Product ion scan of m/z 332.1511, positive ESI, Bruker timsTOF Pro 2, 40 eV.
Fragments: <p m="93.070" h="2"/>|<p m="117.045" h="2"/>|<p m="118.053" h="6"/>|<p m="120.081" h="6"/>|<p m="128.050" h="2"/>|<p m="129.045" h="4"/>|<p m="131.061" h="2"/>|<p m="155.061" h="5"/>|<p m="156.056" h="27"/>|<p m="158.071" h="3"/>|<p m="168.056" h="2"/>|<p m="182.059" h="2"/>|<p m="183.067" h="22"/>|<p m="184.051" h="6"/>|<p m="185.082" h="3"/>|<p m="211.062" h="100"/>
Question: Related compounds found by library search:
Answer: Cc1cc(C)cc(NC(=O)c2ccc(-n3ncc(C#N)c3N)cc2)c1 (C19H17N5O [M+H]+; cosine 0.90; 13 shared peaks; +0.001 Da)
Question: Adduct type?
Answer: [M+H]+
Question: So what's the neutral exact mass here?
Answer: 331.1433
Question: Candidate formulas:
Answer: C19H17N5O (+1.6 ppm), C11H21N7O3S (+3.5 ppm), C18H21NO5 (+5.6 ppm); 43 CHNOPSFCl formulas within 10 ppm
Question: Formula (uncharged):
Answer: C19H17N5O
Question: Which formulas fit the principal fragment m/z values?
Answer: 211.062 C11H7N4O+; 184.051 C10H6N3O+; 183.067 C10H7N4+; 156.056 C9H6N3+; 120.081 C8H10N+
Question: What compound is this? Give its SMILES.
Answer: CCc1ccc(NC(=O)c2ccc(-n3ncc(C#N)c3N)cc2)cc1
